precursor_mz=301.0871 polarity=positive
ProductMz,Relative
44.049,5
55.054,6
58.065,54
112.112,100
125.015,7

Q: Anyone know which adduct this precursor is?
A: [M+H]+
Q: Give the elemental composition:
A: C14H18Cl2N2O
Q: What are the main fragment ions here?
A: 125.015 C7H6Cl+; 112.112 C7H14N+; 58.065 C3H8N+
Q: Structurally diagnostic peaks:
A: 125.015 = chlorobenzyl
Q: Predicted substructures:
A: amide; tertiary amine; benzene ring; aryl chloride
Q: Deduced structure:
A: O=C(CN1CCCCCC1)Nc1cc(Cl)ccc1Cl
Q: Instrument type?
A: Orbitrap ID-X
Q: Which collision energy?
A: 60% (normalized)
